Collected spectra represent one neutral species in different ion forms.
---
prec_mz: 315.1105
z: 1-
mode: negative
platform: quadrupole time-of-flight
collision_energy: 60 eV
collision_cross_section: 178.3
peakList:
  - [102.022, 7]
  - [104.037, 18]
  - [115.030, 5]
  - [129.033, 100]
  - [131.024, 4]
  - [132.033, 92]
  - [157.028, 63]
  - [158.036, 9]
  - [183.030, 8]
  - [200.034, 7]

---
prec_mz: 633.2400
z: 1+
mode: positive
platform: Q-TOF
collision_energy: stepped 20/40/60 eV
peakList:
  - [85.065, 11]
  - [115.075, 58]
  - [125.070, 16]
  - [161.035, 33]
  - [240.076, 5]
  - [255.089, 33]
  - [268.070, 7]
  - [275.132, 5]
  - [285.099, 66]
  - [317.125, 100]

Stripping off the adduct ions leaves 316.1178 from 315.1105 as [M-H]-; 316.1164 from 633.2400 as [2M+H]+.
State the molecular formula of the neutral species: C15H16N4O4
Peak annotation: from the [2M+H]+ precursor, 317.125 C15H17N4O4+, 285.099 C14H13N4O3+, 255.089 C13H11N4O2+, 125.070 C6H9N2O+, 115.075 C6H11O2+
Proposed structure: [nH]1c(=O)[nH]c2cccc(-c3nc(C4(OC)CCOCC4)no3)c12
